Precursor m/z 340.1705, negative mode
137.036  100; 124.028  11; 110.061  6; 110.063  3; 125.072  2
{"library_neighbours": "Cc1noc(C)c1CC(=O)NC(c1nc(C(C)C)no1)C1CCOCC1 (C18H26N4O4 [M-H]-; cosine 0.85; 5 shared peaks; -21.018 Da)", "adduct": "[M-H]-", "candidate_formulas": "C24H23NO (-0.6 ppm), C14H21F2N7O (+0.6 ppm), C16H27N3O3S (+1.4 ppm); 39 CHNOPSFCl formulas within 10 ppm", "formula": "C16H27N3O3S", "fragments": "110.061 C6H8NO-", "smiles": "CCC(SC)C(=O)NC(c1nc(C(C)C)no1)C1CCOCC1", "name": "2-(methylsulfanyl)-N-[(oxan-4-yl)[3-(propan-2-yl)-1,2,4-oxadiazol-5-yl]methyl]butanamide", "instrument": "Bruker timsTOF Pro 2", "collision_energy": "60 eV", "ccs": "183.2"}
